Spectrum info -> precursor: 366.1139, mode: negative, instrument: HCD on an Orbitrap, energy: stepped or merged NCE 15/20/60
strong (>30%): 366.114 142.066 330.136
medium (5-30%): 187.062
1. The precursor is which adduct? [M+Cl]-
2. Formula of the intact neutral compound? C19H17N5O
3. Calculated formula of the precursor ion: C19H17ClN5O-
4. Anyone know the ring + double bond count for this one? 14
5. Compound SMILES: O=C(NCCc1nnc2ccccn12)Nc1cccc2ccccc12
